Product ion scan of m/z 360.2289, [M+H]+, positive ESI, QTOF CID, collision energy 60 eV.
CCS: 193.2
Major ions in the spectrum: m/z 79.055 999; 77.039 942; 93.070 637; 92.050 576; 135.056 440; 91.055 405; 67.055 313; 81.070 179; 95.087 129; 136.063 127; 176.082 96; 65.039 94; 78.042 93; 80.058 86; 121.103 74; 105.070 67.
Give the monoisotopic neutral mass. 359.2209
Precursor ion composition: C20H30N3O3+
What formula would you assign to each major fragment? 135.056 C7H7N2O+; 93.070 C7H9+; 92.050 C6H6N+; 79.055 C6H7+; 77.039 C6H5+
Composition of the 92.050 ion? C6H6N+
Anyone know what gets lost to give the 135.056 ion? C13H23NO2
Which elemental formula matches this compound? C20H29N3O3
Hydrogen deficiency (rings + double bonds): 8
Which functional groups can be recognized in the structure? amide, pyridine
Connectivity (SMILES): CCOC1CC(N(C)C(=O)c2cc(C)c(C(N)=O)cn2)C12CCCCC2
